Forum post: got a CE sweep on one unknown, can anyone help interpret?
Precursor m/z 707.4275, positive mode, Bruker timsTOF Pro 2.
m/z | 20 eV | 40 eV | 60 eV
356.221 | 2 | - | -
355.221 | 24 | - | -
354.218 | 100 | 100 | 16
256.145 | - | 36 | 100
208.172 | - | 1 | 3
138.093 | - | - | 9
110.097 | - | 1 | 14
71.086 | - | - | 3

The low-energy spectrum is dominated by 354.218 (C21H28N3O2+), the high-energy spectrum by 256.145 (C15H18N3O+).
Question: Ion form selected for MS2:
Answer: [2M+H]+
Question: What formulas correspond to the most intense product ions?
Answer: 354.218 C21H28N3O2+, 256.145 C15H18N3O+, 110.097 C7H12N+
Question: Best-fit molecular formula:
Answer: C21H27N3O2
Question: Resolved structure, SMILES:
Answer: CCC(CC)C(=O)N1CC2CCCC2(c2nc(-c3ccccc3)no2)C1
Question: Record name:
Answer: 1-[(3aS,6aS)-3a-(3-phenyl-1,2,4-oxadiazol-5-yl)-octahydrocyclopenta[c]pyrrol-2-yl]-2-ethylbutan-1-one
